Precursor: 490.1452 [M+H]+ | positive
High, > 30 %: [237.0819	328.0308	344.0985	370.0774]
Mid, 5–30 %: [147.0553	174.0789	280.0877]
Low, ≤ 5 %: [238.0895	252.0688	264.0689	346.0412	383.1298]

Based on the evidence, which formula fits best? C23H27N3O5S2. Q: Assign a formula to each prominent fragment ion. 370.0774 C16H20NO5S2+, 344.0985 C15H22NO4S2+, 328.0308 C13H14NO5S2+, 237.0819 C12H15NO2S+, 147.0553 C8H7N2O+. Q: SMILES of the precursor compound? CCCS(=O)(=O)c1c(S(=O)(=O)CCC)c2c(C)cccn2c1C(=O)NN=Cc1ccccc1. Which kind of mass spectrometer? Orbitrap ID-X. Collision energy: NCE 20.
